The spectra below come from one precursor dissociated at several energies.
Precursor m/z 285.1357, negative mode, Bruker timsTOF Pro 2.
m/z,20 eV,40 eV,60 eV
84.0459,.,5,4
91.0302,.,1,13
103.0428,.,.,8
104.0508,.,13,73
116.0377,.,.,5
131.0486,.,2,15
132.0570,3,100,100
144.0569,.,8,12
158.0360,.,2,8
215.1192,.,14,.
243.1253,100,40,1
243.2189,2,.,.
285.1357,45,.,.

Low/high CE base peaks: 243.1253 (C13H15N4O-) / 132.0570 (C7H6N3-).
Question: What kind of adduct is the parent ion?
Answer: [M-H]-
Question: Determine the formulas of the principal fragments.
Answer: 243.1253 C13H15N4O-, 215.1192 C13H15N2O-, 144.0569 C8H6N3-, 132.0570 C7H6N3-
Question: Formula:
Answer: C15H18N4O2
Question: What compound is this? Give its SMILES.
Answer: CC(=O)N1CCCC(C(=O)Nc2ccc3c[nH]nc3c2)C1
